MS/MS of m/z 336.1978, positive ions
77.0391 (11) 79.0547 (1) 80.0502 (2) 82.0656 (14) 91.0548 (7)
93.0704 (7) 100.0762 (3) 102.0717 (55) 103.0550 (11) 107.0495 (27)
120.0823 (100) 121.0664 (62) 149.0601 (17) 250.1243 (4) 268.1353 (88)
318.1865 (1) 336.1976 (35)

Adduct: [M+H]+
Candidate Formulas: C19H26FNO3 (+2.5 ppm), C16H31Cl2N3 (+3.0 ppm), C11H25N7O5 (-3.6 ppm), C13H27FN5O2P (+5.6 ppm), C12H23F2N7O2 (+7.1 ppm); 22 CHNOPSFCl formulas within 10 ppm
Formula: C19H26FNO3
Precursor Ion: C19H27FNO3+
Fragments: 268.1353 C14H19FNO3+, 149.0601 C9H9O2+, 120.0823 C5H11FNO+, 107.0495 C7H7O+, 102.0717 C5H9FN+
Groups: amide, alcohol, benzene ring, pyrrolidine
Smiles: O=C(CCc1cccc(OC2CCCC2)c1)N1CC(F)CC1CO
Instrument: Bruker timsTOF Pro 2
Collision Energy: stepped 20/40/60 eV
Ccs: 175.3
